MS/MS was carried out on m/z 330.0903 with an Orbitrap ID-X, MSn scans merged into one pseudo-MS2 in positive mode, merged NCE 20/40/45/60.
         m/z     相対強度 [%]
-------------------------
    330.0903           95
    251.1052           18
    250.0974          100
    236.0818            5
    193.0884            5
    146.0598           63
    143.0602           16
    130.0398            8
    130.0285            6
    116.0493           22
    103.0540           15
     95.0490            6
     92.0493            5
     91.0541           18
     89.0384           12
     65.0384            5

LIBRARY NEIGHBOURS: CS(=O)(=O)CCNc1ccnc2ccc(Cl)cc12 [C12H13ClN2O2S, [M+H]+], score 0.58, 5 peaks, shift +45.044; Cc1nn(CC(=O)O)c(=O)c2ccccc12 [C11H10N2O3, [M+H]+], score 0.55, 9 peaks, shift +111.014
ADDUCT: [M+H]+
NEUTRAL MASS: 329.0834
FORMULA: C16H15N3O3S
GROUPS: aniline nitrogen, sulfonamide, benzene ring
NAME: N-[4-(4-methyl-1-oxophthalazin-2(1H)-yl)phenyl]methanesulfonamide
SMILES: Cc1nn(-c2ccc(NS(C)(=O)=O)cc2)c(=O)c2ccccc12
